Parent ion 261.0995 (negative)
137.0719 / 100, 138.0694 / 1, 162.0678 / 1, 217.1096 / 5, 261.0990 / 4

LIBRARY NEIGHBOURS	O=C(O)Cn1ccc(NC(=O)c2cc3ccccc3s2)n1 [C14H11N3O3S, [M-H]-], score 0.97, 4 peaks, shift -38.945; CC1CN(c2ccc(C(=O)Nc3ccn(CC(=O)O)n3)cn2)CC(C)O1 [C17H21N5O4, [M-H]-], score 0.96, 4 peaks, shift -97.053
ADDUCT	[M-H]-
FORMULA	C12H14N4O3
FRAGMENTS	217.1096 C11H13N4O-, 137.0719 C7H9N2O-
SMILES	Cc1ccc(C(=O)Nc2ccn(CC(=O)O)n2)n1C
INSTRUMENT	Bruker timsTOF Pro 2
COLLISION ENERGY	stepped 20/40/60 eV
CCS	168.4
